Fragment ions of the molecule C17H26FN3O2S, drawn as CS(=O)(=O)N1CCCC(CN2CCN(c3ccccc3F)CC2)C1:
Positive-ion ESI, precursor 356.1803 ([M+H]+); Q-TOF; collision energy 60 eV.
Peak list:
68.0504 = 5 <C4H6N+>
70.0663 = 12 <C4H8N+>
77.0396 = 8
82.0661 = 33 <C5H8N+>
91.0547 = 17 <C7H7+>
96.0813 = 18 <C6H10N+>
98.0969 = 37 <C6H12N+>
109.0455 = 7 <C7H6F+>
117.0575 = 9 <C8H7N+>
118.0658 = 8
122.0278 = 62 <C3H8NO2S+>
122.0406 = 37 <C7H5FN+>
136.0566 = 8 <C8H7FN+>
138.0720 = 100 <C8H9FN+>
150.0720 = 31 <C9H9FN+>
176.0754 = 7 <C7H14NO2S+>
178.0911 = 28 <C7H16NO2S+>
193.1141 = 10 <C11H14FN2+>
Collision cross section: 180.9
